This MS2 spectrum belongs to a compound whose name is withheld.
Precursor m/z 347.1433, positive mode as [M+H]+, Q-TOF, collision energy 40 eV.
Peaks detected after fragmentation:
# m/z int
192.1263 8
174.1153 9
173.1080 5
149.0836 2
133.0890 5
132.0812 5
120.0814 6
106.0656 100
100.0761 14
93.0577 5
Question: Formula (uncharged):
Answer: C18H22N2O3S
Question: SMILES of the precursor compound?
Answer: CC(=O)NCCCN(c1ccccc1)S(=O)(=O)c1cccc(C)c1
